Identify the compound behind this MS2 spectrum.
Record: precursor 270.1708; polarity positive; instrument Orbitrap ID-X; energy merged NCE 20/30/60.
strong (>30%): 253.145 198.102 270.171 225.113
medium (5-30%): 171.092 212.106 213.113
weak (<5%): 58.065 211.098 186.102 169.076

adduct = [M+H]+
neutral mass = 269.1640
precursor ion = C15H20N5+
fragments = 253.145 C15H17N4+, 225.113 C13H13N4+, 213.113 C12H13N4+, 212.106 C12H12N4+, 198.102 C12H12N3+, 58.065 C3H8N+
neutral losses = H3N (ammonia) to 253.145
formula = C15H19N5
rdbe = 9
groups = primary amine, aniline nitrogen, benzene ring, imidazole
smiles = Cc1ccc2nc(NCCCN)c3ncc(C)n3c2c1
